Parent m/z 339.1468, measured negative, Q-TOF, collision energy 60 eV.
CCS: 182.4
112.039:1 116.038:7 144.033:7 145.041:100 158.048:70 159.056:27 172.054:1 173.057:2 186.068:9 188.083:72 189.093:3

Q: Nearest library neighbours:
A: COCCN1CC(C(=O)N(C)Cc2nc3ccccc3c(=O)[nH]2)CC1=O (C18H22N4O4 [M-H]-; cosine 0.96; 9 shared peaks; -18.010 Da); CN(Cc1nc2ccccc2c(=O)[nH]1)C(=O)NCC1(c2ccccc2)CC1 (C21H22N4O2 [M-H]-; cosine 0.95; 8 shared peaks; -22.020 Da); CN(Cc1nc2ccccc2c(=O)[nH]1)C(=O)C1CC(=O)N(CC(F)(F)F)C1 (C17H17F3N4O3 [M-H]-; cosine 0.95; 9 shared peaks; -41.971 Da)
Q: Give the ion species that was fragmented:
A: [M-H]-
Q: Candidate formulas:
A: C10H22ClFN8O2 (+0.7 ppm), C18H20N4O3 (+1.6 ppm), C16H25N2O4P (-3.3 ppm), C13H29ClN4S2 (+5.5 ppm); 50 CHNOPSFCl formulas within 10 ppm
Q: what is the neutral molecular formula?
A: C18H20N4O3
Q: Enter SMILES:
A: CN(Cc1nc2ccccc2c(=O)[nH]1)C(=O)C1CC(=O)N(C2CC2)C1
